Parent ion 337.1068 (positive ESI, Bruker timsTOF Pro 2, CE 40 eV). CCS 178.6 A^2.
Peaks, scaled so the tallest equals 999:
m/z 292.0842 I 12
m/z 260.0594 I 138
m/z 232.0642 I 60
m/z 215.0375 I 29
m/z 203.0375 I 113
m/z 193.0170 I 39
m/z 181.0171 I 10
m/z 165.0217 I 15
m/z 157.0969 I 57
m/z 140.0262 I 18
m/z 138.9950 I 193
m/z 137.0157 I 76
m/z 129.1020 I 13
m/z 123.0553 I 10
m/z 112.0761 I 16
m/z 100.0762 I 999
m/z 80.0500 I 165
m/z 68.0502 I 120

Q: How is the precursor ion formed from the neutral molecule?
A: [M+H]+
Q: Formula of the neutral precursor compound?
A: C15H17ClN4O3
Q: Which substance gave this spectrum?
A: (2S,4S)-1-{[5-(2-chlorophenyl)-1,3,4-oxadiazol-2-yl]methyl}-4-methoxypyrrolidine-2-carboxamide
Q: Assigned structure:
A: COC1CC(C(N)=O)N(Cc2nnc(-c3ccccc3Cl)o2)C1
